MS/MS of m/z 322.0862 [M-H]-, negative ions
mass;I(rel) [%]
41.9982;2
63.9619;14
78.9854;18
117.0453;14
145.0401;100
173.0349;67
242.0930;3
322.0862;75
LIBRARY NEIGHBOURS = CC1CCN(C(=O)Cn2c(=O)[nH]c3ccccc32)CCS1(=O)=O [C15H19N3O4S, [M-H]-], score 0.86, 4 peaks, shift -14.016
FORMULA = C14H17N3O4S
PRECURSOR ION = C14H16N3O4S-
FRAGMENTS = 173.0349 C9H5N2O2-; 145.0401 C8H5N2O-; 117.0453 C7H5N2-; 78.9854 CH3O2S-; 63.9619 O2S-
SMILES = CS(=O)(=O)C1CCN(C(=O)Cn2c(=O)[nH]c3ccccc32)C1
INSTRUMENT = Orbitrap ID-X
COLLISION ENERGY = stepped or merged NCE 20/30/60
